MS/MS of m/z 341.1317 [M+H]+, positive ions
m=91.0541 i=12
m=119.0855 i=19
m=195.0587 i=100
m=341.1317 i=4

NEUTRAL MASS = 340.1245
CANDIDATE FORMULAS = C11H21F5N2O2S (+0.1 ppm), C19H20N2O2S (-0.4 ppm), C18H22ClFO3 (+0.8 ppm), C17H14F2N6 (-1.1 ppm), C16H21FN2O3S (-3.7 ppm); 33 CHNOPSFCl formulas within 5 ppm
FORMULA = C19H20N2O2S
FRAGMENTS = 195.0587 C9H11N2OS+, 119.0855 C9H11+, 91.0541 C7H7+
DIAGNOSTIC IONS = 91.0541 = benzyl/tropylium
GROUPS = amide; benzene ring; thiazole
SMILES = CCOc1ccc2nc(NC(=O)C(CC)c3ccccc3)sc2c1
NAME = N-(6-Ethoxy-benzothiazol-2-yl)-2-phenyl-butyramide
INSTRUMENT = Orbitrap ID-X
COLLISION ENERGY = NCE 30
